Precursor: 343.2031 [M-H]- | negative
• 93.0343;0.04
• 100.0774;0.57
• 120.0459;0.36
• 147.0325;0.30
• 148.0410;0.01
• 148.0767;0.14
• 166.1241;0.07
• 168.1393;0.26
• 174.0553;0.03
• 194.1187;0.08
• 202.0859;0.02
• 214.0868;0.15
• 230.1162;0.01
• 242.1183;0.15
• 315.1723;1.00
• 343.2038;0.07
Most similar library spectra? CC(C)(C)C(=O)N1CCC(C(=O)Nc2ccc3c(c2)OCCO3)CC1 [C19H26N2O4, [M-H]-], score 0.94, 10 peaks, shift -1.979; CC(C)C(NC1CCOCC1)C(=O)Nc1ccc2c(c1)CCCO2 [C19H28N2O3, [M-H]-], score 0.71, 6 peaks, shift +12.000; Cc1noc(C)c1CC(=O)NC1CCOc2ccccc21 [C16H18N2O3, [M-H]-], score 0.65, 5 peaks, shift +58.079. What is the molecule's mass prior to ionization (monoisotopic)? 344.2100. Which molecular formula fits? C20H28N2O3. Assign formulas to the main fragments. 315.1723 C18H23N2O3-; 120.0459 C7H6NO-; 100.0774 C5H10NO-. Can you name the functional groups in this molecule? amide; benzene ring; piperidine. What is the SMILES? C(=O)(N1CCC(C(=O)Nc2ccc3c(c2)CCCO3)CC1)C(C)(C)C. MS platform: Bruker timsTOF Pro 2. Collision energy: 40 eV. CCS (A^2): 198.2.
